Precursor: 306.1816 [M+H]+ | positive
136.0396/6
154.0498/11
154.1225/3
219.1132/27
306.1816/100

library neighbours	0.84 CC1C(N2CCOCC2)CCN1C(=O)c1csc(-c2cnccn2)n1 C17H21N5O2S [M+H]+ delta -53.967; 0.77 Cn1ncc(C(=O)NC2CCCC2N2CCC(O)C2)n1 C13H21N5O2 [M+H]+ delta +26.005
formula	C16H23N3O3
groups	amide; tertiary amine; pyridine; morpholine
smiles	Cn1cccc(C(=O)NCC2(N3CCOCC3)CCC2)c1=O
instrument	Orbitrap ID-X
collision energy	NCE 20%
